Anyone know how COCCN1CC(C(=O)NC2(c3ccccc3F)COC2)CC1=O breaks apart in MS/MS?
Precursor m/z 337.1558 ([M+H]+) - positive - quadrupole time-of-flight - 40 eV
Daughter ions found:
s >30%:
110.060, 88.076, 109.045
m 5-30%:
123.061, 103.054, 151.056, 137.071, 150.071, 155.082, 82.065, 168.082, 133.045
Ion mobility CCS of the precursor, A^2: 177.8
